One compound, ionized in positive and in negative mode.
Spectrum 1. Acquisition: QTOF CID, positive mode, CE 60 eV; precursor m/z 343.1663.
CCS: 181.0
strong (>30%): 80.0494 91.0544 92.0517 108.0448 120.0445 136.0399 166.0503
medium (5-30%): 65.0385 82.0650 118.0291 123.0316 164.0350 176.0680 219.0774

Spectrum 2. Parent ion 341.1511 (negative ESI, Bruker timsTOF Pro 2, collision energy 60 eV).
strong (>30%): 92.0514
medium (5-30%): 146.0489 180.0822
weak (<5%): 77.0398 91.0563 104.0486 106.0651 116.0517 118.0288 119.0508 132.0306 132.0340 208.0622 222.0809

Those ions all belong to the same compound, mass 342.1590 from 343.1663 as [M+H]+, 342.1584 from 341.1511 as [M-H]-.
{"formula": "C19H22N2O4", "fragments": "from the [M+H]+ precursor, 166.0503 C8H8NO3+; 136.0399 C7H6NO2+; 108.0448 C6H6NO+; 91.0544 C7H7+; 80.0494 C5H6N+", "smiles": "Cc1ncc(C(=O)O)cc1C(=O)N(Cc1ccccc1)CC(C)(C)O"}
